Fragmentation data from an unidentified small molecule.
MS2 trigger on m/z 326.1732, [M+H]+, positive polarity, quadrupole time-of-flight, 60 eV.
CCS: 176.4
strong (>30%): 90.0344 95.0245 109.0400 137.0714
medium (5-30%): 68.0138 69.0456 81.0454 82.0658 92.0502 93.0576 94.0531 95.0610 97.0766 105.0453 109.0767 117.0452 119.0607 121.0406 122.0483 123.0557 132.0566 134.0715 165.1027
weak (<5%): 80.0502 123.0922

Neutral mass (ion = [M+H]+): 326.1732 - 1.0073 = 325.1659 Da.
Formula: C16H19N7O, +2.5 ppm, RDBE 11 (one of 33 candidates at 10 ppm).
Annotated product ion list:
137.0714 C7H9N2O+, loss of C9H11N5
123.0557 C6H7N2O+, loss of C10H13N5
119.0607 C7H7N2+, loss of C9H13N5O
109.0767 C6H9N2+, loss of C10H11N5O
90.0344 C6H4N+, loss of C10H16N6O
In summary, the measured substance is CCn1cc(C(=O)Nc2cccc(-n3cnnn3)c2)c(C(C)C)n1, of composition C16H19N7O.
